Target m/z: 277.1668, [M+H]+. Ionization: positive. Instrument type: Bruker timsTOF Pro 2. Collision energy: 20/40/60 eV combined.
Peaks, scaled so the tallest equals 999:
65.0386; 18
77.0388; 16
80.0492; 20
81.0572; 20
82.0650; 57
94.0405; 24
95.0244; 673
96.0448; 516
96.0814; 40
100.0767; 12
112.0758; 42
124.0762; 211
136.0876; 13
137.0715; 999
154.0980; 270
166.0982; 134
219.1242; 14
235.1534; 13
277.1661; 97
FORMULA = C14H20N4O2
RDBE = 7
GROUPS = amide, pyrazole
SMILES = CCc1noc(C)c1CNC(=O)c1ccn(C(C)C)n1
